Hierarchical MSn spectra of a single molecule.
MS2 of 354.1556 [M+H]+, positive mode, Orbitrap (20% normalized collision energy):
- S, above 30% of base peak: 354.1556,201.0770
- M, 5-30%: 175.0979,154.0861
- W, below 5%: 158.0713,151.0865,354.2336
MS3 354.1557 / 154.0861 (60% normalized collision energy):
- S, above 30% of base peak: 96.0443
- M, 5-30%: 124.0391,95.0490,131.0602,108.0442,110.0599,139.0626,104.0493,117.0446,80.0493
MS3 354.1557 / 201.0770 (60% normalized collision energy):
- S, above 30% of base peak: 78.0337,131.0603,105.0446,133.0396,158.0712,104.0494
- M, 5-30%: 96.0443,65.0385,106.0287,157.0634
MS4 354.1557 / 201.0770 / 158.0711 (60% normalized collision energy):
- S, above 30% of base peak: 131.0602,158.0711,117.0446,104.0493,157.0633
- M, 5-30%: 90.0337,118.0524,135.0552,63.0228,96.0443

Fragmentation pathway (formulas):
C18H20N5O3+, minus C10H8N4O gives C8H12NO2+
C18H20N5O3+, minus C8H11NO2 gives C10H9N4O+, minus CHNO gives C9H8N3+
Molecular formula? C18H19N5O3. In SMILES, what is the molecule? COc1ccc(OC)c(NC(=O)NCc2cccnc2-n2ccnc2)c1.
